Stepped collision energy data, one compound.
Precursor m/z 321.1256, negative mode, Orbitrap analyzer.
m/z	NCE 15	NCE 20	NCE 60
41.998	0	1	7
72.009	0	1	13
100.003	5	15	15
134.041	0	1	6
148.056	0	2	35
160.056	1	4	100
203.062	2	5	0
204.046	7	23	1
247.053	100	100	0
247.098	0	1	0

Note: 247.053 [C12H8FN2O3-] is the top peak at low CE, replaced by 160.056 [C10H7FN-] once the energy is high.
Ion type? [M-H]-
Product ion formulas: 247.053 C12H8FN2O3-; 160.056 C10H7FN-; 148.056 C9H7FN-; 100.003 C3H2NO3-; 72.009 C2H2NO2-
Neutral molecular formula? C16H19FN2O4
Compound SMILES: CC(C)(C)OC(=O)NC(Cc1c[nH]c2ccc(F)cc12)C(=O)O
